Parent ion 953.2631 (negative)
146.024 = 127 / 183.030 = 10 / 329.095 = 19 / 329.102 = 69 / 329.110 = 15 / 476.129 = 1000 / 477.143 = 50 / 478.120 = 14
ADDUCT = [2M-H]-
FORMULA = C25H23N3O5S
PRECURSOR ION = C50H45N6O10S2-
GROUPS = amide; imide; sulfonamide; benzene ring
SMILES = NS(=O)(=O)c1ccc(CCNC(=O)C(Cc2ccccc2)N2C(=O)c3ccccc3C2=O)cc1
INSTRUMENT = Bruker timsTOF Pro 2
COLLISION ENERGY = stepped 20/40/60 eV
CCS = 286.7
